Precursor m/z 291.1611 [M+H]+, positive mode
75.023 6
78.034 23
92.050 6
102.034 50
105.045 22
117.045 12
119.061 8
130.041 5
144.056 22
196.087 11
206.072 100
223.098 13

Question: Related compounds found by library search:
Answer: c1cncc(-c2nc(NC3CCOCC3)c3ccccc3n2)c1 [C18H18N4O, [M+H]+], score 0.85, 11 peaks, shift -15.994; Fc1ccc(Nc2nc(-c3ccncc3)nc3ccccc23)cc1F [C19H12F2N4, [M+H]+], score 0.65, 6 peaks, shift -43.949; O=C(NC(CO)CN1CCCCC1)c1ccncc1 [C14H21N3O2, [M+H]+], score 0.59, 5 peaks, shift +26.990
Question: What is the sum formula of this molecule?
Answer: C18H18N4
Question: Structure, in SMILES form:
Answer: n1cccc(-c2nc(NC3CCCC3)c3ccccc3n2)c1
Question: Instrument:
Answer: Bruker timsTOF Pro 2
Question: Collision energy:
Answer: 60 eV
Question: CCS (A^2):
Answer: 173.0
